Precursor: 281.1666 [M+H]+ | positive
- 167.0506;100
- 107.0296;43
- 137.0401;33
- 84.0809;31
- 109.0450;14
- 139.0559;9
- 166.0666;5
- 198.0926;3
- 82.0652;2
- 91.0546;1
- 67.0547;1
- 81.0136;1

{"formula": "C15H21FN2O2", "fragments": "167.0506 C9H8FO2+; 137.0401 C8H6FO+; 107.0296 C7H4F+", "smiles": "COCc1cc(C(=O)N(C)C2CCNCC2)ccc1F", "instrument": "Bruker timsTOF Pro 2", "collision_energy": "40 eV", "ccs": "170.2"}
